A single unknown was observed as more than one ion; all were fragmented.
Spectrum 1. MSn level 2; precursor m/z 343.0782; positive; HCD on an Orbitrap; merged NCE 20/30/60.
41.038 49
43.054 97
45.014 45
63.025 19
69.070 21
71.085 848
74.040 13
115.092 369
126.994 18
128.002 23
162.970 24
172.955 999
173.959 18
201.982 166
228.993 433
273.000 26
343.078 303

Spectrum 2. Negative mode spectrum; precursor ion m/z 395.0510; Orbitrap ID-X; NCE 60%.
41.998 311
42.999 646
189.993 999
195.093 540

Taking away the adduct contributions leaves 360.0815 from 343.0782 as [M+H-H2O]+, 360.0816 from 395.0510 as [M+Cl]-.
{"formula": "C14H19BCl2N2O4", "fragments": "from the [M+H-H2O]+ precursor, 228.993 C9H7Cl2N2O+; 201.982 C8H6Cl2NO+; 172.955 C7H3Cl2O+; 115.092 C5H12BO2+; 71.085 C5H11+", "class": "Benzene and substituted derivatives / Benzoic acids and derivatives", "smiles": "CC(C)CC(NC(=O)CNC(=O)c1cc(Cl)ccc1Cl)B(O)O", "name": "Ixazomib"}
